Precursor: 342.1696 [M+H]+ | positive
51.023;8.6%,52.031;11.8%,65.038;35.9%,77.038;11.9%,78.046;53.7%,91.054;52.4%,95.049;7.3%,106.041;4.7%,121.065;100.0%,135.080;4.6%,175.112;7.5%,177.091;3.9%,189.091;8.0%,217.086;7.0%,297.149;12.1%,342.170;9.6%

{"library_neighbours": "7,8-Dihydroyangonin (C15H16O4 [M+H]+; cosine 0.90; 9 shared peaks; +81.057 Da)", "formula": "C20H23NO4", "precursor_ion": "C20H24NO4+", "fragments": "189.091 C12H13O2+, 121.065 C8H9O+, 91.054 C7H7+, 78.046 C6H6+, 77.038 C6H5+, 65.038 C5H5+, 52.031 C4H4+, 51.023 C4H3+", "diagnostic_ions": "91.054 = benzyl/tropylium, 77.038 = phenyl", "groups": "amide; methoxy; benzene ring", "smiles": "COc1cccc(CNC(=O)COc2cccc3c2OC(C)(C)C3)c1", "instrument": "Orbitrap ID-X, MSn scans merged into one pseudo-MS2", "collision_energy": "NCE 20/30/40/60 merged"}
